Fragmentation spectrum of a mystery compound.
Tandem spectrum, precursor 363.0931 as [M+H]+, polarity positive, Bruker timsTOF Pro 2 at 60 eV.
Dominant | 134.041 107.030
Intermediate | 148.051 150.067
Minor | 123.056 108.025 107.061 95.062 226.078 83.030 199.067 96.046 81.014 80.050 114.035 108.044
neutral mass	362.0849
precursor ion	C16H16FN4O3S+
fragments	148.051 C7H6N3O+, 134.041 C8H5FN+, 107.030 C7H4F+
formula	C16H15FN4O3S
rdbe	11
groups	nitrile, sulfonamide, benzene ring, pyrimidine, aryl fluoride
smiles	c12ncn(Cc3cc(F)ccc3C#N)c(=O)c1CCN(S(C)(=O)=O)C2
